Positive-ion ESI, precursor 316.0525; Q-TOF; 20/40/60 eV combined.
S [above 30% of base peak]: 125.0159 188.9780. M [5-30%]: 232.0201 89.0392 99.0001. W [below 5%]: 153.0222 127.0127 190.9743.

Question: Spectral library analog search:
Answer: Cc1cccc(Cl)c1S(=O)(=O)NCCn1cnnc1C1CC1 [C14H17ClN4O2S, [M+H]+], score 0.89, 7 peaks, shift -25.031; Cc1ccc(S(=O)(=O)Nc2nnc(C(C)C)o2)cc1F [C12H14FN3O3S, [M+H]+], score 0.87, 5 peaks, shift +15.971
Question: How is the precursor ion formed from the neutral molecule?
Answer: [M+H]+
Question: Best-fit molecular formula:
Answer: C12H14ClN3O3S
Question: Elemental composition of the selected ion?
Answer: C12H15ClN3O3S+
Question: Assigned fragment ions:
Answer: 232.0201 C9H11ClNO2S+, 188.9780 C7H6ClO2S+, 125.0159 C7H6Cl+
Question: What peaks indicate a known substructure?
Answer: 125.0159 = chlorobenzyl
Question: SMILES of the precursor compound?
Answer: c1cc(S(=O)(=O)N(C)Cc2noc(C)n2)c(C)cc1Cl
Question: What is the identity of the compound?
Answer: 4-chloro-N,2-dimethyl-N-[(5-methyl-1,2,4-oxadiazol-3-yl)methyl]benzene-1-sulfonamide
